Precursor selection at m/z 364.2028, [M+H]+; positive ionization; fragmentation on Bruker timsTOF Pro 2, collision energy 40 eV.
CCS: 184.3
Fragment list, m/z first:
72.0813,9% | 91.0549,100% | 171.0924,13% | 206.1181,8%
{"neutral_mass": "363.1947", "precursor_ion": "C22H26N3O2+", "formula": "C22H25N3O2", "smiles": "CCN(Cc1nccn1Cc1ccccc1)CC1COc2ccccc2O1"}
